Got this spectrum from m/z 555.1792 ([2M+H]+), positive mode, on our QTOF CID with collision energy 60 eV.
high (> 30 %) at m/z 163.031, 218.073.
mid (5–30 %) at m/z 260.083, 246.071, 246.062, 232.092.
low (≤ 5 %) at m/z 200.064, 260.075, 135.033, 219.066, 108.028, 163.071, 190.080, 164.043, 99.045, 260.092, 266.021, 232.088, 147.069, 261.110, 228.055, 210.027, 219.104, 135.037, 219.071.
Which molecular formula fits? C13H12FN3O3
Tentative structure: COC(=O)C1(NC(=O)c2cc(F)cc3[nH]cnc23)CC1
